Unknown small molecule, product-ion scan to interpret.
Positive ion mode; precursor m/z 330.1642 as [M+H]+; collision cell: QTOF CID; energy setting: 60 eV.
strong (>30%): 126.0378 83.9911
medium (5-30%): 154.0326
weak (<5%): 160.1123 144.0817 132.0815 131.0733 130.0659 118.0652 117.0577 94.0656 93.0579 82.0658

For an [M+H]+ ion, the uncharged species has mass 330.1642 - 1.0073 = 329.1569 Da.
10 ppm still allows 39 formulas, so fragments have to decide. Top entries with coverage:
C15H24FN3O2S -1.2 ppm, 100%
C18H23N3OS +2.2 ppm, 100%
C16H28NO2PS -2.8 ppm, 100%
C15H21F2N3O3 +5.5 ppm, 100%
C11H20FN9S +6.9 ppm, 100%
Fragment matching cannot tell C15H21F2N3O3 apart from C18H23N3OS; the correct formula is C18H23N3OS (+2.2 ppm, RDBE 9).
Can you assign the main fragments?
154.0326 C7H8NOS+, loss of C11H16N2
130.0659 C9H8N+, loss of C9H16N2OS
126.0378 C6H8NS+, loss of C12H16N2O
93.0579 C6H7N+, loss of C12H17N2OS
83.9911 C3H2NS+, loss of C15H22N2O
Putative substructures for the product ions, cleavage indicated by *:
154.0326 *C(=O)c1cnc(C(C)C)s1
126.0378 *c1cnc(C(C)C)s1
93.0579 *Cc1ccccn1
83.9911 *c1cnc(*)s1
Everything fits CC(C)c1ncc(C(=O)N2CCC(Cc3ccccn3)CC2)s1, a C18H23N3OS molecule.
